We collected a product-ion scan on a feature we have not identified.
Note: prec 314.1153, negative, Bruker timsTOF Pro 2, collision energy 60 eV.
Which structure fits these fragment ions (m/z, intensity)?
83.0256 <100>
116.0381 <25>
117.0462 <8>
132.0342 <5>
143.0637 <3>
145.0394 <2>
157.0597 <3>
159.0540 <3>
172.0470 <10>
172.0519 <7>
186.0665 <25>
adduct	[M-H]-
formula	C16H17N3O4
groups	carboxylic acid; amide; benzene ring; piperidine
smiles	C1CCN(C(=O)c2cccc(-c3noc(C)n3)c2)CC1C(=O)O
